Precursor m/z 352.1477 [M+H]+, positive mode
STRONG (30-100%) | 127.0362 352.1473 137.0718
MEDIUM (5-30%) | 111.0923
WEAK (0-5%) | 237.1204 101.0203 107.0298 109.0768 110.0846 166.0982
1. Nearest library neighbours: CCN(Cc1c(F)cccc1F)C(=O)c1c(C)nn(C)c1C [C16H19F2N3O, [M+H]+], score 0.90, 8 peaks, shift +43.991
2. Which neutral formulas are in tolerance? C17H19F2N3O3 (+2.8 ppm), C11H21F4N3O5 (-3.7 ppm), C14H26ClN3O3S (+5.9 ppm), C15H27FNO3PS (-8.3 ppm); 64 CHNOPSFCl formulas within 10 ppm
3. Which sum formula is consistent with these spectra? C17H19F2N3O3
4. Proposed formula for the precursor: C17H20F2N3O3+
5. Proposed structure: Cc1nn(C)c(C)c1C(=O)N(CCC(=O)O)Cc1ccc(F)c(F)c1
6. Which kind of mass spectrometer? Bruker timsTOF Pro 2
7. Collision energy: stepped 20/40/60 eV
8. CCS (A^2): 180.0
